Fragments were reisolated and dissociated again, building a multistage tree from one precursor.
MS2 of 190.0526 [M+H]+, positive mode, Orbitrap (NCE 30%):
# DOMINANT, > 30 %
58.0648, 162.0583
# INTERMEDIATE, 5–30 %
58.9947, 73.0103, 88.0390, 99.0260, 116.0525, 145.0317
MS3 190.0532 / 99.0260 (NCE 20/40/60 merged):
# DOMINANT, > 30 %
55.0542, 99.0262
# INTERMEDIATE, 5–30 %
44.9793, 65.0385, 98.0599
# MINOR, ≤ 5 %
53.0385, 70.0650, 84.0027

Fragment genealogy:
C7H12NO3S+, minus C2H5NO3 gives C5H7S+
Formula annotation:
C7H11NO3S
Proposed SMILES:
CC1(C)SCC(C(=O)O)NC1=O
Proposed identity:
(3S)-6,6-dimethyl-5-oxothiomorpholine-3-carboxylic acid
